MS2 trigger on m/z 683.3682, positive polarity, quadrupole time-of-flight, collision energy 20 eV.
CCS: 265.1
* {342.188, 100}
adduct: [2M+H]+
neutral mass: 341.1791
formula: C21H24FNO2
rdbe: 10
